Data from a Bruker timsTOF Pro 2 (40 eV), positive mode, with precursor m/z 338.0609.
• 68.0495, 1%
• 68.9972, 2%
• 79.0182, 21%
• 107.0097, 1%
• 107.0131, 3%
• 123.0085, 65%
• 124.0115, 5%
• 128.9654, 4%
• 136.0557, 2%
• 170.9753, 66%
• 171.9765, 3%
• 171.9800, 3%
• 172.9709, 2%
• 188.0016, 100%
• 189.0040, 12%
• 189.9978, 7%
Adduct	[M+H]+
Candidate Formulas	C14H12FN3O4S (+1.1 ppm), C11H16FN3O4S2 (-8.9 ppm), C19H12ClNO3 (+9.1 ppm), C8H13Cl2N9O2 (-9.8 ppm); 96 CHNOPSFCl formulas within 10 ppm
Formula	C14H12FN3O4S
Groups	sulfonamide, benzene ring, furan, aryl fluoride
Smiles	c1(-c2cc(S(N)(=O)=O)c(C)o2)nc(-c2ccc(C)c(F)c2)no1
Name	5-[3-(3-fluoro-4-methylphenyl)-1,2,4-oxadiazol-5-yl]-2-methylfuran-3-sulfonamide
